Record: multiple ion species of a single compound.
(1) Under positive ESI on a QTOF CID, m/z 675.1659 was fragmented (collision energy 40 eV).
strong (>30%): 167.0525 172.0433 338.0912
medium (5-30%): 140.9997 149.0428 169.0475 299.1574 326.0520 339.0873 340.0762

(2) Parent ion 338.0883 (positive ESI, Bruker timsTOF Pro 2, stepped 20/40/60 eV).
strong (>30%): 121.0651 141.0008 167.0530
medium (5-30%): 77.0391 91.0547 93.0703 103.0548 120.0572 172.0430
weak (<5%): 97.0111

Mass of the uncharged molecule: 337.0793 from 675.1659 as [2M+H]+, 337.0810 from 338.0883 as [M+H]+.
{"formula": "C16H19NO3S2", "fragments": "from the [2M+H]+ precursor, 172.0433 C7H10NO2S+; 167.0525 C9H11OS+; 149.0428 C9H9S+; 140.9997 C6H5O2S+", "smiles": "c1sc(C(=O)O)cc1CN(C)C(C)c1ccc(S(C)=O)cc1"}
